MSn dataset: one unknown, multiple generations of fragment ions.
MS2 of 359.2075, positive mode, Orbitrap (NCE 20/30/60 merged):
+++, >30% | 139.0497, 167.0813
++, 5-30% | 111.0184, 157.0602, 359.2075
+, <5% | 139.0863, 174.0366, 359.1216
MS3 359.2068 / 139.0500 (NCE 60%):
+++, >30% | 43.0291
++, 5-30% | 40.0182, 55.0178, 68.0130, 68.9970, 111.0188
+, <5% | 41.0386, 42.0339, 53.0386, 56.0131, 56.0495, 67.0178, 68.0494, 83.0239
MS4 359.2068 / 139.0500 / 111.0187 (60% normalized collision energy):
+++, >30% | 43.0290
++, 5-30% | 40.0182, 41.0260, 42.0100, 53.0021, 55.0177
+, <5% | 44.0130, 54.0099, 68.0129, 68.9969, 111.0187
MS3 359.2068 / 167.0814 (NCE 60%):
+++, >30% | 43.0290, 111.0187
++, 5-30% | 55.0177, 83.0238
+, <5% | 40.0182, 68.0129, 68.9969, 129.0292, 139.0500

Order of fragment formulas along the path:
C19H27N4O3+, minus C13H20N2O gives C6H7N2O2+, minus C2H4 gives C4H3N2O2+
C19H27N4O3+, minus C11H16N2O gives C8H11N2O2+
1. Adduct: [M+H]+
2. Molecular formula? C19H26N4O3
3. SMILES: CCOc1nn(CC)cc1C(=O)N1CCN(c2ccccc2OC)CC1
